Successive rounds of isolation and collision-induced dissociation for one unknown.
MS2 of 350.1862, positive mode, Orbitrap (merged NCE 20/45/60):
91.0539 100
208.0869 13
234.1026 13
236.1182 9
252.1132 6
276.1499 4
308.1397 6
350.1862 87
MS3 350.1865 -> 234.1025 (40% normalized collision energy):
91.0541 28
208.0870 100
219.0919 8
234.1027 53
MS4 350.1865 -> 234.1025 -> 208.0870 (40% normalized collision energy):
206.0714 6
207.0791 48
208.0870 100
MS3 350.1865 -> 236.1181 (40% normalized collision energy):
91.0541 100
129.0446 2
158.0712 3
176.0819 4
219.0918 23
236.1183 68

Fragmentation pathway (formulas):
C21H24N3O2+ -(C6H12O2)-> C15H12N3+ -(C2H2)-> C13H10N3+
C21H24N3O2+ -(C6H10O2)-> C15H14N3+
ADDUCT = [M+H]+
FORMULA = C21H23N3O2
SMILES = C(=O)(OCC)c1nc(N(Cc2ccccc2)C(C)C)c2ccccc2n1
